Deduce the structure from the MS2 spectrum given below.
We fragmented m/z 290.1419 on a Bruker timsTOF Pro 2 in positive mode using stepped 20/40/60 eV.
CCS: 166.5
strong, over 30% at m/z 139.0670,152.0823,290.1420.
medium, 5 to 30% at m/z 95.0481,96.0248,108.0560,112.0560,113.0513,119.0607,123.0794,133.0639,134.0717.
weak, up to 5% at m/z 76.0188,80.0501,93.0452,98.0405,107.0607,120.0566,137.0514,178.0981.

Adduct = [M+H]+
Formula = C14H16FN5O
Groups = alcohol; pyridine; piperazine; pyrimidine; aryl fluoride
Smiles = OCc1ccnc(N2CCN(c3ncccc3F)CC2)n1
Name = {2-[4-(3-fluoropyridin-2-yl)piperazin-1-yl]pyrimidin-4-yl}methanol
